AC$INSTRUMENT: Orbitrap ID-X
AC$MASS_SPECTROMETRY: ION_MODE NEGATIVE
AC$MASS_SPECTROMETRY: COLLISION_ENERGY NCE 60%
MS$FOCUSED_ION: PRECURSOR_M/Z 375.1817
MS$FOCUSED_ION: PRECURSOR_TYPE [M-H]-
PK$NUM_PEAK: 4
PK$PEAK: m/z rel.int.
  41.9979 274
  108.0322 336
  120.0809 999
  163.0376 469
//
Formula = C22H24N4O2
Fragments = 163.0376 C7H5N3O2-; 120.0809 C8H10N-; 108.0322 C5H4N2O-; 41.9979 CNO-
Smiles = c1(C)cccc(C)c1NC(=O)CNC(=O)c1cnn(Cc2ccccc2)c1C
